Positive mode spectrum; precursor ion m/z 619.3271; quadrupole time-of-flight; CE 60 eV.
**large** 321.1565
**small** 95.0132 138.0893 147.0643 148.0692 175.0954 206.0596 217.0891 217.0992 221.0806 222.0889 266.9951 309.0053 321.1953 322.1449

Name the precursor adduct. [2M+Na]+
Composition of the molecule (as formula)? C18H22N2O2
Exercise: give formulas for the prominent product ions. 206.0596 C14H8NO+
Common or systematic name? 3-(hydroxymethyl)-N-[(naphthalen-2-yl)methyl]piperidine-1-carboxamide
Identify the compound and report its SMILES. O=C(NCc1ccc2ccccc2c1)N1CCCC(CO)C1
